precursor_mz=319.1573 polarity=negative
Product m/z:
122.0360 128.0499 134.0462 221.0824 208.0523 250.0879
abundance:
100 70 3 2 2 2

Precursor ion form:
[M-H]-
MolecularFormula:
C19H20N4O
Precursor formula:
C19H19N4O-
Interpreted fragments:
128.0499 C9H6N-; 122.0360 C5H4N3O-
Hydrogen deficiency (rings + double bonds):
12
Q: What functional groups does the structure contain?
amide, benzene ring, pyridine, pyrazole
Chemical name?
N-(1-cyclopentyl-5-methyl-1H-pyrazol-4-yl)quinoline-3-carboxamide
SMILES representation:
Cc1c(NC(=O)c2cnc3ccccc3c2)cnn1C1CCCC1
Instrument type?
Bruker timsTOF Pro 2
Energy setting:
60 eV
CCS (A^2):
187.9
